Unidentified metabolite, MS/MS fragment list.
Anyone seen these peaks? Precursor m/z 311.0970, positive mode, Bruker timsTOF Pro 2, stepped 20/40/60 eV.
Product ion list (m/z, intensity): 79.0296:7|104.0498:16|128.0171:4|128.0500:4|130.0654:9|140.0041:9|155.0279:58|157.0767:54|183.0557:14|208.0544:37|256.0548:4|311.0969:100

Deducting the [M+H]+ adduct from the precursor gives 311.0970 - 1.0073 = 310.0897 Da.
Within 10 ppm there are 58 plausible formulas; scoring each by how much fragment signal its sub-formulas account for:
C13H15FN4O2S -0.8 ppm, 98%
C8H16ClFN8S +1.9 ppm, 100%
C16H14N4OS +2.9 ppm, 100%
Tie-break: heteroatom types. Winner C16H14N4OS (+2.9 ppm, RDBE 12); runner-up C8H16ClFN8S needs more element kinds.
Annotated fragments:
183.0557 C11H7N2O+, loss of C5H8N2S
157.0767 C10H9N2+, loss of C6H6N2OS
155.0279 C6H7N2OS+, loss of C10H8N2
140.0041 C5H4N2OS+, loss of C11H11N2
79.0296 C4H3N2+, loss of C12H12N2OS
The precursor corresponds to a C16H14N4OS species with structure CCc1csc(NC(=O)c2cnc(-c3ccccc3)nc2)n1.
